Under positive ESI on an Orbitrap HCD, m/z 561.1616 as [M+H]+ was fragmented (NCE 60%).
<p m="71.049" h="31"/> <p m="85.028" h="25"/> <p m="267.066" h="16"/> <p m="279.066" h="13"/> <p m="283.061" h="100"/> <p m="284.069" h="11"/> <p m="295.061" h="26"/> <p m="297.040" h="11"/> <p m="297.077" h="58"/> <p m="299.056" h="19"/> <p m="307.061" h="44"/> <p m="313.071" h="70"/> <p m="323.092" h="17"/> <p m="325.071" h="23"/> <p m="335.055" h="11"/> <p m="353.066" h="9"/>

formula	C27H28O13
fragments	313.071 C17H13O6+; 297.077 C17H13O5+; 283.061 C16H11O5+
class	Phenylpropanoids and polyketides > Flavonoids > Flavonoid glycosides
np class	Shikimates and Phenylpropanoids; Flavonoids
smiles	CC1OC(c2c(O)cc3oc(-c4ccc(O)cc4)cc(=O)c3c2O)C(OC2OC(C)C(O)C(O)C2O)C(O)C1=O
name	Apimaysin
reported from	Zea mays
